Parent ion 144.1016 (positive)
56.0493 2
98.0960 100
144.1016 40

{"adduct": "[M+H]+", "formula": "C7H13NO2", "smiles": "CC1CCNC(C(=O)O)C1", "instrument": "Orbitrap ID-X", "collision_energy": "NCE 20"}
